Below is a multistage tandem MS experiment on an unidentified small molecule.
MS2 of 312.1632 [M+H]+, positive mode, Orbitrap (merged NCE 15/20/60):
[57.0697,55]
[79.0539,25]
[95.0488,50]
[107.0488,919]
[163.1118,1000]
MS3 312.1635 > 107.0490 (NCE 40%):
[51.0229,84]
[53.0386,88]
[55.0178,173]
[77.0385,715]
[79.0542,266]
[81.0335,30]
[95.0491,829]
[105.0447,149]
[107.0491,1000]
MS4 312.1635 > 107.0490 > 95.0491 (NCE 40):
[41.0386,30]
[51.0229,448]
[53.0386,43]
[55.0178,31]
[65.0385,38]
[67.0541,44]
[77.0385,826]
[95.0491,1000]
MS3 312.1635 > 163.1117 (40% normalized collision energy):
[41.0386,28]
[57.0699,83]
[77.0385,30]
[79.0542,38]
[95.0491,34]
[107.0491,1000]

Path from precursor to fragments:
C16H26NO3S+ -(C9H19NO2S)-> C7H7O+ -(C)-> C6H7O+
C16H26NO3S+ -(C5H11NO2S)-> C11H15O+
Q: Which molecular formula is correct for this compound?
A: C16H25NO3S
Q: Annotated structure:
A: O=S1(=O)CCC(C)(NCc2ccc(OCCCC)cc2)C1
